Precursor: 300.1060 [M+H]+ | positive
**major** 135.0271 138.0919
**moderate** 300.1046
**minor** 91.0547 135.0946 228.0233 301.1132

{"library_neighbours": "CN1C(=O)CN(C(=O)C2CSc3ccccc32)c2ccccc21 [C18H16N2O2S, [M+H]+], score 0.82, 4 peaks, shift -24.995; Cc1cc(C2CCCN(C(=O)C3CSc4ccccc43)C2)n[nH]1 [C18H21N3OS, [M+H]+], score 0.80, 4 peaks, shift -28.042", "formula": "C17H17NO2S", "fragments": "138.0919 C8H12NO+, 135.0271 C8H7S+", "groups": "amide; phenol; thioether; benzene ring", "smiles": "c1ccc2c(c1)C(C(=O)Nc1ccc(C)c(O)c1C)CS2", "instrument": "Bruker timsTOF Pro 2", "collision_energy": "20 eV", "ccs": "245.3"}
